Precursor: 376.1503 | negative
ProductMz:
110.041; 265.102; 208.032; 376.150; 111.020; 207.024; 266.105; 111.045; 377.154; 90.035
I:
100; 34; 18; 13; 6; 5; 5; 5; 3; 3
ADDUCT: [M-H]-
NEUTRAL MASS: 377.1573
FORMULA: C19H24FN3O2S
GROUPS: amide; tertiary amine; benzene ring; thiophene; aryl fluoride
SMILES: c1cc(NC(=O)CN(CC(=O)NCc2cccs2)C(C)(C)C)ccc1F
INSTRUMENT: Bruker timsTOF Pro 2
COLLISION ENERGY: stepped 20/40/60 eV
CCS: 190.3
